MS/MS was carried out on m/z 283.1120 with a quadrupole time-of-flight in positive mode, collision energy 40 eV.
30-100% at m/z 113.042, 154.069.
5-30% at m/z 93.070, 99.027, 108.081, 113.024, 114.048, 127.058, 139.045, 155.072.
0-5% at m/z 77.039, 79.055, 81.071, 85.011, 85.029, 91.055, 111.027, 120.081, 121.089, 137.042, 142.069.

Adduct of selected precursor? [M+H]+
How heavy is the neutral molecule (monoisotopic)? 282.1038
Assigned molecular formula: C13H18N2O3S
Product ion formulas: 154.069 C8H12NS+; 139.045 C7H9NS+; 113.024 C5H5O3+
If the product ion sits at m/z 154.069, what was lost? C5H7NO3
Groups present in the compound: carboxylic acid; amide; thiazole
Resolved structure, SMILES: CC(C)(C)c1csc(CNC(=O)C2CC2C(=O)O)n1
